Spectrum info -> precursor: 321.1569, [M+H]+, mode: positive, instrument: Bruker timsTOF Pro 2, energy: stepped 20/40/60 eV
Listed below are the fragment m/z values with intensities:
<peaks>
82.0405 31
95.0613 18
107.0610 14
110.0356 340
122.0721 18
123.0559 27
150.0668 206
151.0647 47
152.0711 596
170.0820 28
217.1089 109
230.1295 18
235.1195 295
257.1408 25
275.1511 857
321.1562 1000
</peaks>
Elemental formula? C15H20N4O4
Structure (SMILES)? CC(C)(C)c1cc(C(=O)Nc2cnn(C(C)(C)C(=O)O)c2)no1
Name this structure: 2-[4-(5-tert-butyl-1,2-oxazole-3-amido)-1H-pyrazol-1-yl]-2-methylpropanoic acid
